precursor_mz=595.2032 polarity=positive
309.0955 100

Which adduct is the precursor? [2M+Na]+. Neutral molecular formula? C14H14N4O3. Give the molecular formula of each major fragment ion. 309.0955 C14H14N4NaO3+. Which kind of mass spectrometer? Bruker timsTOF Pro 2. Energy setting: stepped 20/40/60 eV. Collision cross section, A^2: 231.5.
